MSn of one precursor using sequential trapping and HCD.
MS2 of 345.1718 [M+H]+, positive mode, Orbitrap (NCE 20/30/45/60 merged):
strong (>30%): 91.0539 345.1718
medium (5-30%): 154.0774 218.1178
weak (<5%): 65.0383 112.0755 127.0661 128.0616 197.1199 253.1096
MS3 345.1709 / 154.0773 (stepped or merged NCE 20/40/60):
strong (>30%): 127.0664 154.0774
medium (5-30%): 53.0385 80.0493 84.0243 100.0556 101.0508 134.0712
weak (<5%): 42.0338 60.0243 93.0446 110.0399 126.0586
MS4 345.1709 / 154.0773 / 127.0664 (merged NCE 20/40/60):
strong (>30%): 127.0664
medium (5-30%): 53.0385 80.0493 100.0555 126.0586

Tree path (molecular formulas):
C18H22FN4O2+, minus C11H13NO2 gives C7H9FN3+, minus CHN gives C6H8FN2+
Question: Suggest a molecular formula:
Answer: C18H21FN4O2
Question: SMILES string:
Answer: Cc1ncnc(N2CCN(C(=O)COCc3ccccc3)CC2)c1F
